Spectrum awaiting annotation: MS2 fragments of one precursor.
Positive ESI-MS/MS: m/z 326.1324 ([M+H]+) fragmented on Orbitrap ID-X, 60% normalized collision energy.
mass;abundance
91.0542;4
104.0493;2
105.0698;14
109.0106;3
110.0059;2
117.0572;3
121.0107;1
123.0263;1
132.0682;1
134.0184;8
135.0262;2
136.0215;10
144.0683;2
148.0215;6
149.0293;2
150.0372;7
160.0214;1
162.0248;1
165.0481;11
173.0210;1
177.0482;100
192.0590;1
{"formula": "C18H19N3OS", "rdbe": "11", "groups": "amide; benzene ring; thiophene; pyrazole", "smiles": "Cn1nc(-c2cccs2)cc1CNC(=O)CCc1ccccc1"}
